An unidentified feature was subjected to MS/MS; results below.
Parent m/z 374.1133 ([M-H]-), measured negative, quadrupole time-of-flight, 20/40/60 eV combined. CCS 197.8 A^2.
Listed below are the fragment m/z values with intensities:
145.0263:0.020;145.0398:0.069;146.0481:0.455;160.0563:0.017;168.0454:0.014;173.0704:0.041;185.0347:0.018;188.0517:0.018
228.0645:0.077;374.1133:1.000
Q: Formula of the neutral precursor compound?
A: C19H16F3N3O2
Q: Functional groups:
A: lactam; aniline nitrogen; benzene ring; trifluoromethyl
Q: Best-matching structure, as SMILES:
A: O=C1Cc2cc(NC3CCN(c4ccccc4C(F)(F)F)C3=O)ccc2N1
